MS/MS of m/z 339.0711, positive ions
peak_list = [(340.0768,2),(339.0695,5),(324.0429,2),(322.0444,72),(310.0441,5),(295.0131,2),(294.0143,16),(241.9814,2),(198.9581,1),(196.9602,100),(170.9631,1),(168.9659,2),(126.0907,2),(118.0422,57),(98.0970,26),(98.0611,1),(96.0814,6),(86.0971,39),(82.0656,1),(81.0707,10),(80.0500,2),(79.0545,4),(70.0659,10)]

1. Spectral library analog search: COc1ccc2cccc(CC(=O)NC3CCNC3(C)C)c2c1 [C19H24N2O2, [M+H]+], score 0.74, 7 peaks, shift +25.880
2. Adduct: [M+H]+
3. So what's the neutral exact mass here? 338.0630
4. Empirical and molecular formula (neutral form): C15H19BrN2O2
5. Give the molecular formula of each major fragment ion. 322.0444 C15H17BrNO2+; 294.0143 C13H13BrNO2+; 196.9602 C8H6BrO+; 118.0422 C8H6O+; 98.0970 C6H12N+; 86.0971 C5H12N+; 81.0707 C6H9+; 70.0659 C4H8N+
6. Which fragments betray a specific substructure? 70.0659 = pyrrolinium (proline/pyrrolidine immonium)
7. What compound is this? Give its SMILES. CC1(C)NCCC1NC(=O)C1COc2ccc(Br)cc21
8. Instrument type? Bruker timsTOF Pro 2
9. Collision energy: 40 eV
10. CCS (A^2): 171.1
